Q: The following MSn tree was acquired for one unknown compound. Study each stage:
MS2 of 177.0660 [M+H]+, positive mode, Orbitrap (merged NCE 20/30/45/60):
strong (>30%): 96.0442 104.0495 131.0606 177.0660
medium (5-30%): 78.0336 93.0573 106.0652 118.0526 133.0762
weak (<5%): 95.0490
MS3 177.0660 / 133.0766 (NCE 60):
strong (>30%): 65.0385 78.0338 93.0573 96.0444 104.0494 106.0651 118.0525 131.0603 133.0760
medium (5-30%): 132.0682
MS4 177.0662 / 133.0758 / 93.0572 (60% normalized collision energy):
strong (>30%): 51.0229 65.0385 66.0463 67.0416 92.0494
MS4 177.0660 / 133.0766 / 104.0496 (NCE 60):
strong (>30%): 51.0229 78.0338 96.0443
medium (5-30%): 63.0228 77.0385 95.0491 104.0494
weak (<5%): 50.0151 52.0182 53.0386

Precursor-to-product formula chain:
C9H9N2O2+, minus CO2 gives C8H9N2+, minus C2H2N gives C6H7N+
C9H9N2O2+, minus CO2 gives C8H9N2+, minus CH3N gives C7H6N+
FORMULA: C9H8N2O2
SMILES: O=C(O)Cc1cnn2ccccc12
